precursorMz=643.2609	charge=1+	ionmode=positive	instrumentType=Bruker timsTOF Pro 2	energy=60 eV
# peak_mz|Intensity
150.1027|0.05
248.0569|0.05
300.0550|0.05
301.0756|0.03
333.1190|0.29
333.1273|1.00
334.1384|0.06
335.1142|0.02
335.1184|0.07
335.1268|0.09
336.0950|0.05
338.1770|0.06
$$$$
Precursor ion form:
[2M+Na]+
Molecular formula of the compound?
C15H22N2O3S
